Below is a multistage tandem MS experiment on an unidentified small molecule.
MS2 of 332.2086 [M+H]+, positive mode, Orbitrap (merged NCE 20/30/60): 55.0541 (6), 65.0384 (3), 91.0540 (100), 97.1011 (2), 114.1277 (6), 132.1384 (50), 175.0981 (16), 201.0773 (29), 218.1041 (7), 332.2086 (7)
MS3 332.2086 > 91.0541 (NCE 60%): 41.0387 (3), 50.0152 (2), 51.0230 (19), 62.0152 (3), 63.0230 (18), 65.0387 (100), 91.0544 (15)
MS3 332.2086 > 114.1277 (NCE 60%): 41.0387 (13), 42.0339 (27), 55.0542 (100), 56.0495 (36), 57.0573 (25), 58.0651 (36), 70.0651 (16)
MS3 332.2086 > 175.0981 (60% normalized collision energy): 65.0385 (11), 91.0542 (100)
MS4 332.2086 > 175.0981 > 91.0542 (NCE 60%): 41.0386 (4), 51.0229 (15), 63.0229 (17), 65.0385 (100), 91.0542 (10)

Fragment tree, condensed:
C17H26N5O2+ -(C10H19N5O2)-> C7H7+
C17H26N5O2+ -(C10H10N4O2)-> C7H16N+
C17H26N5O2+ -(C8H15NO2)-> C9H11N4+ -(C2H4N4)-> C7H7+
Question: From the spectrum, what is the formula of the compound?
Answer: C17H25N5O2
Question: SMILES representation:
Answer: CCC(CC)(CO)CNC(=O)Nc1ncn(Cc2ccccc2)n1
